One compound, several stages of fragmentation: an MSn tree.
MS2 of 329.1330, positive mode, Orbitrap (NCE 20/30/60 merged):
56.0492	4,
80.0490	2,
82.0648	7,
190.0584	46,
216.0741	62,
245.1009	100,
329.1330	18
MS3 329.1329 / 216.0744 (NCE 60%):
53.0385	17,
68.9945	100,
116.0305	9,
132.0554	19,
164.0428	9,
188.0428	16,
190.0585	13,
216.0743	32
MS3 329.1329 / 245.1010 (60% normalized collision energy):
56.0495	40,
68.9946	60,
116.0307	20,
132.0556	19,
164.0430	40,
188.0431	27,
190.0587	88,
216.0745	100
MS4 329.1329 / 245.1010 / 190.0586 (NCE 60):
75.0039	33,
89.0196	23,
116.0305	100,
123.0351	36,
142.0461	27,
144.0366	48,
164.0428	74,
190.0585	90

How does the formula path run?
C13H16F3N6O+, minus C4H7N3O gives C9H9F3N3+
C13H16F3N6O+, minus C3H4N2O gives C10H12F3N4+, minus C3H5N gives C7H7F3N3+
Question: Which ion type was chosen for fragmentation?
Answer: [M+H]+
Question: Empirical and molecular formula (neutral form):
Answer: C13H15F3N6O
Question: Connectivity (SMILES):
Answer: Cc1nnc(CN2CCN(c3ccc(C(F)(F)F)nn3)CC2)o1
